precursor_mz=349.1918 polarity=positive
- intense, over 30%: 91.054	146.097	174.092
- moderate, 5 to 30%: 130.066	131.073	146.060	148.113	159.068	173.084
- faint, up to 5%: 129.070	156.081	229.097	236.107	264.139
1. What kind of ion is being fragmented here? [M+H]+
2. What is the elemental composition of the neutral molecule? C22H24N2O2
3. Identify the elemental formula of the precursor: C22H25N2O2+
4. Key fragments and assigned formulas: 174.092 C11H12NO+; 146.097 C10H12N+; 146.060 C9H8NO+; 131.073 C9H9N+; 91.054 C7H7+
5. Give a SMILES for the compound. CCOc1cccc2[nH]cc(CC(=O)N(Cc3ccccc3)C3CC3)c12
6. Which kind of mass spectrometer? Bruker timsTOF Pro 2
7. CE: 40 eV
8. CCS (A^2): 181.3
